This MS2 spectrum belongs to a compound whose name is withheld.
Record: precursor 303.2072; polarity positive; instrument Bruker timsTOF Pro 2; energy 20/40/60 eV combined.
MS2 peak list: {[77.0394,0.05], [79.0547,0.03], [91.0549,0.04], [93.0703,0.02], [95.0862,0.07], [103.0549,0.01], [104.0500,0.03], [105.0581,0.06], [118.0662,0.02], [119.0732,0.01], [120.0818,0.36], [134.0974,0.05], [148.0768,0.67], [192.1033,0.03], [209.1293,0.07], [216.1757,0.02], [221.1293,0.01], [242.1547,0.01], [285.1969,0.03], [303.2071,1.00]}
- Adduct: [M+H]+
- Neutral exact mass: 302.1994
- What's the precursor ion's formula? C18H27N2O2+
- Exercise: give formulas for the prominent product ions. 209.1293 C11H17N2O2+; 148.0768 C9H10NO+; 120.0818 C8H10N+; 105.0581 C7H7N+; 95.0862 C7H11+
- Formula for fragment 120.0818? C8H10N+
- How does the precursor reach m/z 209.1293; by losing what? C7H10
- Do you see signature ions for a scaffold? 77.0394 = phenyl
- Which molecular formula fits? C18H26N2O2
- From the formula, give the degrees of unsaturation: 7
- What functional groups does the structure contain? amide; aniline nitrogen; benzene ring; morpholine
- Give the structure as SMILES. C1CCCCC12CN(C(=O)c1cccc(N(C)C)c1)CCO2
